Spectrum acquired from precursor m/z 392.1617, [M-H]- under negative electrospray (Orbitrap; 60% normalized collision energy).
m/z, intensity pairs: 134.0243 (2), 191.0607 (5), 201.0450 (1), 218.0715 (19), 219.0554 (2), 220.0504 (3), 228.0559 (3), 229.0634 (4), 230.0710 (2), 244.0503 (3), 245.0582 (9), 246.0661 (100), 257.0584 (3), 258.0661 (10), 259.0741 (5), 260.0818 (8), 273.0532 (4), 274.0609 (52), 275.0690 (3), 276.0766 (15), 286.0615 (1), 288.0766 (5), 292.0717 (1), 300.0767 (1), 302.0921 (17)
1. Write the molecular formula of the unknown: C22H23N3O4
2. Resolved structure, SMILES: C#Cc1cccc(Nc2ncnc3cc(OCCOC)c(OCCOC)cc23)c1
3. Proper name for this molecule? Erlotinib
